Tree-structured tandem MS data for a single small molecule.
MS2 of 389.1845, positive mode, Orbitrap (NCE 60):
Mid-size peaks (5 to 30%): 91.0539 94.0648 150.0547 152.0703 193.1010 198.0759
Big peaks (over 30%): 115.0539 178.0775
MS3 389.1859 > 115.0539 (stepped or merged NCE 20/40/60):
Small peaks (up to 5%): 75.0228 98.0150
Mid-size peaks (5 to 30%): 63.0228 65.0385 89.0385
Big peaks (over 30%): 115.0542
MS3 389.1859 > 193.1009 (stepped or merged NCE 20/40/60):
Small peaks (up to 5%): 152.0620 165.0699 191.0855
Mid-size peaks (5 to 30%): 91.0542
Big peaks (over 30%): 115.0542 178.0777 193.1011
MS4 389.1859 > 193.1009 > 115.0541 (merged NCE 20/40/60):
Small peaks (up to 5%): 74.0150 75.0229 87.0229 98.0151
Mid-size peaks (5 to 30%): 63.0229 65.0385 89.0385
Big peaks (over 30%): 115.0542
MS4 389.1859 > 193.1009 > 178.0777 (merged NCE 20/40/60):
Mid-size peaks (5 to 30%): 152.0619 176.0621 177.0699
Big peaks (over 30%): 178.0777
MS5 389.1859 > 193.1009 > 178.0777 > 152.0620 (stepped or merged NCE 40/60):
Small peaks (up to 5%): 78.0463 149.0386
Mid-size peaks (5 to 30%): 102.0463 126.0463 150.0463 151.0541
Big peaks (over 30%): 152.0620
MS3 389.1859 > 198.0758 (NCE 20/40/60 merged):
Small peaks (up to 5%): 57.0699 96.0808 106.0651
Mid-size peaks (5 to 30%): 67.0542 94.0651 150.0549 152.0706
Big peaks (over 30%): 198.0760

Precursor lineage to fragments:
C24H25N2O3+ -(C15H18N2O3)-> C9H7+
C24H25N2O3+ -(C9H12N2O3)-> C15H13+ -(C6H6)-> C9H7+
C24H25N2O3+ -(C9H12N2O3)-> C15H13+ -(CH3)-> C14H10+ -(C2H2)-> C12H8+
Question: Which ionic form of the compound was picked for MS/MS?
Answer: [M+H]+
Question: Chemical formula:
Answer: C24H24N2O3
Question: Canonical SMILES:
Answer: O=C(c1coc(C2CCOCC2)n1)N1Cc2ccccc2C(c2ccccc2)C1
